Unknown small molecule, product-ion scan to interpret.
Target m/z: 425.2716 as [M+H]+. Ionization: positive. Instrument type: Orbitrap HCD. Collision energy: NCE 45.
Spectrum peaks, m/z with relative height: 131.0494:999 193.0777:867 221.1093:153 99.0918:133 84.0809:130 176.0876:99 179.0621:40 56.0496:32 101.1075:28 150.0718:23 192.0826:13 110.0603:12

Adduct [M+H]+ -> M = 425.2716 - 1.0073 = 424.2643 Da
Formula: C25H33FN4O, +1.1 ppm, RDBE 11 (one of 30 candidates at 5 ppm).
The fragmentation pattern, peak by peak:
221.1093 C12H14FN2O+, loss of C13H20N2
193.0777 C10H10FN2O+, loss of C15H24N2
176.0876 C11H11FN+, loss of C14H23N3O
131.0494 C9H7O+, loss of C16H27FN4
99.0918 C5H11N2+, loss of C20H23FN2O
84.0809 C5H10N+, loss of C20H24FN3O; tetrahydropyridinium (piperidine type)
56.0496 C3H6N+, loss of C22H28FN3O
Matched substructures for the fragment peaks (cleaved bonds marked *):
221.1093 *C(=O)N1CCC(Nc2cccc(F)c2)CC1
176.0876 *CCC(CC*)Nc1cccc(F)c1
131.0494 *Cc1ccc(CC(*)=O)cc1
99.0918 *N1CCNC(C)C1
The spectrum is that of Camicinal, C25H33FN4O, SMILES CC1CN(Cc2ccc(CC(=O)N3CCC(Nc4cccc(F)c4)CC3)cc2)CCN1.
